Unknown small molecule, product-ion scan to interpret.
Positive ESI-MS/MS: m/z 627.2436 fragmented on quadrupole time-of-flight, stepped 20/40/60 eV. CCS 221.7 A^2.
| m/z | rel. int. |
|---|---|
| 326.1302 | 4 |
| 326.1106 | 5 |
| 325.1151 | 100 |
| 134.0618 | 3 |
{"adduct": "[2M+Na]+", "precursor_ion": "C32H36N4NaO8+", "formula": "C16H18N2O4", "rdbe": "9", "smiles": "C1(N(CCC(=O)O)C(=O)c2ccc3c(c2)CCC(=O)N3)CC1"}
